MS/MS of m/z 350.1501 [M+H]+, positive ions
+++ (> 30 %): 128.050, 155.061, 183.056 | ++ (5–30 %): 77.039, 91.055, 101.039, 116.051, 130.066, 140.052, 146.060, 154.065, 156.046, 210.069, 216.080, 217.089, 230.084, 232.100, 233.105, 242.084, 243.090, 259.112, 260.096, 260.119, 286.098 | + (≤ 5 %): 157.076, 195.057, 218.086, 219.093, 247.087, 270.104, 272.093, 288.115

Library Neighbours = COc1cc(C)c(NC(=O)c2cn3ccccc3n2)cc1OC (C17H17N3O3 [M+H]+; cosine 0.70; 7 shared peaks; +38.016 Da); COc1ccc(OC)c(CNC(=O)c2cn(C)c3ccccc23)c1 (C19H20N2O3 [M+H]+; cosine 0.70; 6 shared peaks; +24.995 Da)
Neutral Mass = 349.1426
Candidate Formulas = C20H19N3O3 (+0.5 ppm), C17H20FN3O4 (-2.8 ppm), C10H22F3N5O3S (+9.4 ppm); 65 CHNOPSFCl formulas within 10 ppm
Formula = C20H19N3O3
Fragments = 183.056 C11H7N2O+; 155.061 C10H7N2+; 128.050 C9H6N+
Smiles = COCc1c(C(=O)Nc2ccc3c(c2)COC3)cnn1-c1ccccc1
Instrument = Bruker timsTOF Pro 2
Collision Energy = 60 eV
Ccs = 274.4
